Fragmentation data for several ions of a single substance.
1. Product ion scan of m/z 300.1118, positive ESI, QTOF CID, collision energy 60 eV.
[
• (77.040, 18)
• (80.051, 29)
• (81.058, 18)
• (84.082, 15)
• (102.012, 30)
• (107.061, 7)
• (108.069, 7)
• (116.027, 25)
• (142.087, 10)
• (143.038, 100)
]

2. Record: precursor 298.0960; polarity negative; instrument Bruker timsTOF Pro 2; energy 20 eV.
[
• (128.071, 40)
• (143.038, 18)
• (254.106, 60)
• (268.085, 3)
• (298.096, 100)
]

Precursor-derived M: 299.1045 from 300.1118 as [M+H]+, 299.1033 from 298.0960 as [M-H]-.
What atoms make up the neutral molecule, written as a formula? C13H18ClN3O3. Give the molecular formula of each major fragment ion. from the [M-H]- precursor, 268.085 C12H15ClN3O2-, 254.106 C12H17ClN3O-, 143.038 C6H8ClN2-, 128.071 C6H10NO2-. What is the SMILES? C(=O)(Cn1nc(C)c(Cl)c1C)N1CCC(C)(C(=O)O)C1. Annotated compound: 1-[2-(4-chloro-3,5-dimethyl-1H-pyrazol-1-yl)acetyl]-3-methylpyrrolidine-3-carboxylic acid.
